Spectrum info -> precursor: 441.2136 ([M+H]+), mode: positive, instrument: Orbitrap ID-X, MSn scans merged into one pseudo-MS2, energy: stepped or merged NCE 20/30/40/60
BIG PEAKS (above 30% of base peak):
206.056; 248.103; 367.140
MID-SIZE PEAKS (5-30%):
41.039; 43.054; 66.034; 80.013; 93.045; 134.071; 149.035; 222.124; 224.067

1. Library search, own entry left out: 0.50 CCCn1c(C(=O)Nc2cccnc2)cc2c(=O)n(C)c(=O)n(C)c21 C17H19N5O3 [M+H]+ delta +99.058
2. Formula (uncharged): C23H28N4O5
3. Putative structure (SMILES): C(C)Cn1c(C(=O)Nc2ccc(C(=O)OCCCC)cc2)cc2c(=O)n(C)c(=O)n(C)c21
